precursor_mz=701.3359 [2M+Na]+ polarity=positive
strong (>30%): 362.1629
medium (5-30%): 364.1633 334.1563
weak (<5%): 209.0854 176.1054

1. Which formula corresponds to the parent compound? C15H25N5O2S
2. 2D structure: CC(Sc1nnnn1C1CCOCC1)C(=O)NC1CCCCC1
3. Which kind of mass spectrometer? Bruker timsTOF Pro 2
4. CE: 40 eV
5. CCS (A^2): 268.9
